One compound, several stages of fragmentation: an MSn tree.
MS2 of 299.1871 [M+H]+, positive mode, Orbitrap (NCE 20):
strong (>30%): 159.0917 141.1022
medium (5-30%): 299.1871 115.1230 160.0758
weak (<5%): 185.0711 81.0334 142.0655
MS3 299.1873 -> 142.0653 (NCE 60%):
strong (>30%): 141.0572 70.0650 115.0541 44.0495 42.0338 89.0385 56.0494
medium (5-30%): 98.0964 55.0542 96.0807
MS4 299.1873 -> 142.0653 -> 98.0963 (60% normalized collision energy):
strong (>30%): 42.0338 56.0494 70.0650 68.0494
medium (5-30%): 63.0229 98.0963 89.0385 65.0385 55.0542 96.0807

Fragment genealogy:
C17H23N4O+ -(C7H15N3O)-> C10H8N+
Q: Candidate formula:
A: C17H22N4O
Q: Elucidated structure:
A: CN1CCCC1CNC(=O)NCc1cccc2cccnc12
